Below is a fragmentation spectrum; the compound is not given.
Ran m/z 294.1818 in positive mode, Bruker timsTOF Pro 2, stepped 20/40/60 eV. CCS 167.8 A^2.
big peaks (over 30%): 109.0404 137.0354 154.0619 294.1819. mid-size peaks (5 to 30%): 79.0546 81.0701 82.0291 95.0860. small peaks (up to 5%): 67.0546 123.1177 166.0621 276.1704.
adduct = [M+H]+
formula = C15H23N3O3
smiles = COc1cnc(C(=O)NCC2(C(C)CCO)CCC2)nc1
